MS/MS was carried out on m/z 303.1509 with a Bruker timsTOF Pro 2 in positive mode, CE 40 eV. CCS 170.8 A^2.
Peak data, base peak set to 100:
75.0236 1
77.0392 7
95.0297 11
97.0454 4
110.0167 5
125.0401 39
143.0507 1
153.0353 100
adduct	[M+H]+
formula	C17H19FN2O2
smiles	COc1cc(C(=O)N(C)c2ccccc2N(C)C)ccc1F
